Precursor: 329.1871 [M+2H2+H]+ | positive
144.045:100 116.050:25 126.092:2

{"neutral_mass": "324.1474", "formula": "C19H20N2O3", "fragments": "144.045 C9H6NO+; 116.050 C8H6N+", "groups": "amide; benzene ring; pyridine; furan", "smiles": "c12ccoc1ccn(CC(=O)Nc1c(C)cccc1C(C)C)c2=O", "instrument": "Bruker timsTOF Pro 2", "collision_energy": "40 eV"}
